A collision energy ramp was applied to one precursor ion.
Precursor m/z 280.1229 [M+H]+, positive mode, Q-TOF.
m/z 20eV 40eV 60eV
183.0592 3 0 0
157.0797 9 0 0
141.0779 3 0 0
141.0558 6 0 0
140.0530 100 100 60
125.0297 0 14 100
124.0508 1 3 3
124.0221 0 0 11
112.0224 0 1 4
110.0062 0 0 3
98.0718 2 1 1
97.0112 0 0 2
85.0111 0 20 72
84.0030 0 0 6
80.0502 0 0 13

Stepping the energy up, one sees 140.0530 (C7H10NS+) lose its lead to 125.0297 (C6H7NS+).
1. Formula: C12H17N5OS
2. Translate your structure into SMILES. s1cc(C(C)NC(=O)Nc2cnn(C)c2)nc1CC
